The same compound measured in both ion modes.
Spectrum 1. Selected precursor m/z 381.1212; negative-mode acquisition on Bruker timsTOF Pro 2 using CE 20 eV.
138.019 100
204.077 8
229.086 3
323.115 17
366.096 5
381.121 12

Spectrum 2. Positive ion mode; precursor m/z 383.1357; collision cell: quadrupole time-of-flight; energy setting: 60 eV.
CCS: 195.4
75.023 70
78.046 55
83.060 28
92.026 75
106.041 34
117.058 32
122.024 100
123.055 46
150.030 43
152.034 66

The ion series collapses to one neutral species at 382.1285 from 381.1212 as [M-H]-; 382.1284 from 383.1357 as [M+H]+.
Which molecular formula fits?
C19H18N4O5
Which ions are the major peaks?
from the [M+H]+ precursor, 152.034 C7H6NO3+; 150.030 C6H4N3O2+; 122.024 C6H4NO2+; 78.046 C6H6+; 75.023 C6H3+
Tentative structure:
[N+](=O)([O-])c1ccc(OCC(=O)Nc2c(C)n(C)n(-c3ccccc3)c2=O)cc1
